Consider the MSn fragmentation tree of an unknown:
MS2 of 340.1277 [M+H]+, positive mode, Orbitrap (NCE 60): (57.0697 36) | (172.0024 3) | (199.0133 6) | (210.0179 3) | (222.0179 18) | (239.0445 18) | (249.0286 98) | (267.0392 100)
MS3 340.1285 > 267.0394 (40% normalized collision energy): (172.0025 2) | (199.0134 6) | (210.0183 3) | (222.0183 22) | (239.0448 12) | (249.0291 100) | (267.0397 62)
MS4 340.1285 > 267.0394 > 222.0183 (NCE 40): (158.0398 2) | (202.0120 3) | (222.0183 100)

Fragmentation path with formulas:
C16H20F2N3OS+ -(C4H11N)-> C12H9F2N2OS+ -(CH3NO)-> C11H6F2NS+
{"formula": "C16H19F2N3OS", "name": "N-tert-butyl-1-(4,6-difluoro-1,3-benzothiazol-2-yl)pyrrolidine-3-carboxamide", "smiles": "CC(C)(C)NC(=O)C1CCN(c2nc3c(F)cc(F)cc3s2)C1"}
